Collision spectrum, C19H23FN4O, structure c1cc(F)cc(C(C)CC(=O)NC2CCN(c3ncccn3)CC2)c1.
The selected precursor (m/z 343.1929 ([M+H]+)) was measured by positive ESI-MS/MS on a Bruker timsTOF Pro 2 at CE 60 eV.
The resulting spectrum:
77.0386[14] | 79.0292[23] | 81.0448[9] | 96.0560[7] | 103.0547[58] | 106.0401[7] | 107.0607[5] | 108.0561[100] | 109.0487[24] | 120.0562[5] | 123.0610[48] | 133.0633[4] | 134.0718[77] | 147.0792[4] | 160.0875[4] | 162.1030[18]
CCS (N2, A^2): 172.0
